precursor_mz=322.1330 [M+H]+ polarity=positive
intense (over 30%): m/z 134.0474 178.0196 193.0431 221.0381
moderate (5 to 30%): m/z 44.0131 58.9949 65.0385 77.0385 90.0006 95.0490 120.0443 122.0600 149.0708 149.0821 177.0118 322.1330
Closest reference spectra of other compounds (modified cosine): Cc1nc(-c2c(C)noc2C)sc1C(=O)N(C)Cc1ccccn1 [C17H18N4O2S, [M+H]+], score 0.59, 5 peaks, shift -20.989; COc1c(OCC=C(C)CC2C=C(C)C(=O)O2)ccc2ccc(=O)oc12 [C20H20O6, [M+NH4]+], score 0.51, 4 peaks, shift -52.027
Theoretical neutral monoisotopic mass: 321.1259
Candidate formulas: C14H19N5O2S (-0.7 ppm), C14H16F5N3 (-2.2 ppm), C9H19F4N5OS (+3.4 ppm), C9H22F3N5S2 (-3.6 ppm), C15H20N3O3P (+4.7 ppm); 22 CHNOPSFCl formulas within 5 ppm
What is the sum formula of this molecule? C14H19N5O2S
SMILES: COc1ccccc1-n1nnnc1SCC(=O)NC(C)(C)C
So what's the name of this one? N-(tert-butyl)-2-{[1-(2-methoxyphenyl)-1H-tetraazol-5-yl]thio}acetamide
MS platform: Orbitrap ID-X, MSn scans merged into one pseudo-MS2
Collision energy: NCE 15/20/30/40/60 merged
